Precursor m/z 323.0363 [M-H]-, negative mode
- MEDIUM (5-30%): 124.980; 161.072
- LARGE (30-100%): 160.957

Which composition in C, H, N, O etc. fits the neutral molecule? C15H14Cl2N2O2
Which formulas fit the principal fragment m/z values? 161.072 C9H9N2O-; 160.957 C6H3Cl2O-; 124.980 C6H2ClO-
Suggested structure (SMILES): O=C(c1cc[nH]c1)N1CCC(Oc2ccc(Cl)c(Cl)c2)C1
MS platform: Bruker timsTOF Pro 2
Collision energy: 40 eV
CCS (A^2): 179.7
